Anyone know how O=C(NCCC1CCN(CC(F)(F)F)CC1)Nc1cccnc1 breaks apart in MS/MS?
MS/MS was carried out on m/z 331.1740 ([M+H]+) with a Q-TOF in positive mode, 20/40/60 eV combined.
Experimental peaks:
78.0342	2	C5H4N+
95.0611	10
121.0402	100	C6H5N2O+
194.1160	40	C9H15F3N+
211.1422	29	C9H18F3N2+
331.1744	2	C15H22F3N4O+
